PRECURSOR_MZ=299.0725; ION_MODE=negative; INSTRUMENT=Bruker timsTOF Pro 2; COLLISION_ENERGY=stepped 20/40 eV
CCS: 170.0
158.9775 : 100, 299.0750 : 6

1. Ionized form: [M-H]-
2. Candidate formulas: C14H18Cl2N2O (+0.5 ppm), C14H13N4O2P (+7.2 ppm), C7H12ClF3N8 (-9.3 ppm); 55 CHNOPSFCl formulas within 10 ppm
3. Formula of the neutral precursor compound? C14H18Cl2N2O
4. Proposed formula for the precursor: C14H17Cl2N2O-
5. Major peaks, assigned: 158.9775 C7H5Cl2-
6. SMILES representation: CC1(NC(=O)Cc2cc(Cl)cc(Cl)c2)CCNCC1
7. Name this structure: 2-(3,5-dichlorophenyl)-N-(4-methylpiperidin-4-yl)acetamide
